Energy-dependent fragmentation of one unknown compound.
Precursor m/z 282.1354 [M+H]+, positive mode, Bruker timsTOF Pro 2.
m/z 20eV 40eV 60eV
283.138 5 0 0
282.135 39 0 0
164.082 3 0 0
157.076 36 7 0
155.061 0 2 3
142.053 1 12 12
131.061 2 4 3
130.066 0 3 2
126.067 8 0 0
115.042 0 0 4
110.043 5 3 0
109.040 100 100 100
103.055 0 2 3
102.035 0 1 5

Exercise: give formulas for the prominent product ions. 157.076 C10H9N2+; 142.053 C9H6N2+; 109.040 C5H5N2O+
State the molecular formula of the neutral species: C15H15N5O
Which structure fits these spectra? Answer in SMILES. Cn1ccc(C(=O)N2CC(Nc3cccc(C#N)c3)C2)n1
